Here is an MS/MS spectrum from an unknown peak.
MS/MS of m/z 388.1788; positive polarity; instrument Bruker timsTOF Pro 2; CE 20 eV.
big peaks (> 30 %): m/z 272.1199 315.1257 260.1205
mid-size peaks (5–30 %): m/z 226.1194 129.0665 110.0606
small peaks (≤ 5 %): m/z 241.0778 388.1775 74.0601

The [M+H]+ assignment implies a neutral mass of 388.1788 - 1.0073 = 387.1715 Da.
formula_candidates=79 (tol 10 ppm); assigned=C19H22FN5O3; error=+2.2 ppm; rdbe=11
Assigned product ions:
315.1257 C16H16FN4O2+, loss of C3H7NO
272.1199 C15H15FN3O+, loss of C4H8N2O2
260.1205 C14H15FN3O+, loss of C5H8N2O2
241.0778 C14H10FN2O+, loss of C5H13N3O2
226.1194 C10H16N3O3+, loss of C9H7FN2
129.0665 C5H9N2O2+, loss of C14H14FN3O
Matched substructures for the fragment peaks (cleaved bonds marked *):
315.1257 *C(=O)NCC1CC(=O)N(C)C1c1cnn(-c2ccc(F)cc2)c1
272.1199 *CC1CC(=O)N(C)C1c1cnn(-c2ccc(F)cc2)c1
260.1205 *C1CC(=O)N(C)C1c1cnn(-c2ccc(F)cc2)c1
226.1194 *C1C(CNC(=O)N2CCCO2)CC(=O)N1C
Note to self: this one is c1cc(F)ccc1-n1cc(C2C(CNC(=O)N3CCCO3)CC(=O)N2C)cn1, C19H22FN5O3.
